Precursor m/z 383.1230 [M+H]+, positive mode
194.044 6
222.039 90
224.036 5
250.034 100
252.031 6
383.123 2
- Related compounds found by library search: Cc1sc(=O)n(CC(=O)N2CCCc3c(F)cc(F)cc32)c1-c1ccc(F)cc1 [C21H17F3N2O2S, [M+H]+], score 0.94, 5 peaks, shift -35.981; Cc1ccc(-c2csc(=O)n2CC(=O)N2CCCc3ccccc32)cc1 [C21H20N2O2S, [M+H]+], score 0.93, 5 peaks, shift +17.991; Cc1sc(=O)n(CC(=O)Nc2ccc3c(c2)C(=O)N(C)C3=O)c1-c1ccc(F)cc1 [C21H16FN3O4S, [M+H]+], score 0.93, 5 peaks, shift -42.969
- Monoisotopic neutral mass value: 382.1151
- Candidate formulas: C16H22F3O5P (+0.1 ppm), C21H19FN2O2S (+1.6 ppm), C15H21ClF6O2 (+6.0 ppm), C10H17ClF2N10O2 (-9.2 ppm), C16H24ClFO7 (-9.8 ppm); 155 CHNOPSFCl formulas within 10 ppm
- Write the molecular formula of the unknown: C21H19FN2O2S
- Assigned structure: Cc1sc(=O)n(CC(=O)N2CCCc3ccccc32)c1-c1ccc(F)cc1
- Which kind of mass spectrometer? Bruker timsTOF Pro 2
- Which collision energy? 20 eV
- Collision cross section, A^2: 178.4
